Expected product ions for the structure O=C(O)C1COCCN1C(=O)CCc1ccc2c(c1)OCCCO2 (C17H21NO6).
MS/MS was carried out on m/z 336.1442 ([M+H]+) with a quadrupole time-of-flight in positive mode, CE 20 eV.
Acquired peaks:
132.0660 100 (C5H10NO3+), 163.0759 73 (C10H11O2+), 205.0865 20 (C12H13O3+), 336.1443 15 (C17H22NO6+)
86.0601 14 (C4H8NO+), 290.1385 5 (C16H20NO4+), 177.0916 2 (C11H13O2+)
CCS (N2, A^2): 179.7
